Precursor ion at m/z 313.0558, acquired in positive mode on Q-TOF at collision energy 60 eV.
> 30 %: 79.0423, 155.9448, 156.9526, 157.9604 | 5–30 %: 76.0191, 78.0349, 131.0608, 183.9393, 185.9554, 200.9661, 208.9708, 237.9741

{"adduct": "[M+H]+", "fragments": "237.9741 C9H7BrN2O+, 200.9661 C6H6BrN2O+, 157.9604 C5H5BrN+, 156.9526 C5H4BrN+, 155.9448 C5H3BrN+, 131.0608 C8H7N2+, 79.0423 C5H5N+, 78.0349 C5H4N+", "formula": "C13H17BrN2O2", "rdbe": "6", "smiles": "COC1(C(C)NC(=O)c2cncc(Br)c2)CCC1", "name": "5-bromo-N-[1-(1-methoxycyclobutyl)ethyl]pyridine-3-carboxamide"}
